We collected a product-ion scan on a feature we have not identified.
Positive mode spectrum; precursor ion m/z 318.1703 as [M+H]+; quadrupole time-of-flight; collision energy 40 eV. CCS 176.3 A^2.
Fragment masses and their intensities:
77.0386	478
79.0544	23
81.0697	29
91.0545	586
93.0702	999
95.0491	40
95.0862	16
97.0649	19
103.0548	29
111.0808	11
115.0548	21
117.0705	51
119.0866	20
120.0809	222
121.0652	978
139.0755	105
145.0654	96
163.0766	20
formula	C18H23NO4
smiles	Cc1ccccc1C(CC(=O)O)NC(=O)C1CC12CCOCC2
